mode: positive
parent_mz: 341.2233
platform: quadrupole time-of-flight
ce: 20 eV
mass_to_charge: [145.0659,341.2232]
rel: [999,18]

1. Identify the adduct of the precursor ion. [M+H]+
2. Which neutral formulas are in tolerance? C14H28N8S (+0.8 ppm), C13H30ClFN6O (+1.9 ppm), C21H28N2O2 (+2.8 ppm); 30 CHNOPSFCl formulas within 10 ppm
3. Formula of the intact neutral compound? C21H28N2O2
4. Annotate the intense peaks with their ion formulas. 145.0659 C10H9O+
5. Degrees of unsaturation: 9
6. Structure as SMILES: CCC1CN(C(=O)C2CC2)CCC1NCc1cc2cc(C)ccc2o1
7. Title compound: 1-cyclopropanecarbonyl-3-ethyl-N-[(5-methyl-1-benzofuran-2-yl)methyl]piperidin-4-amine
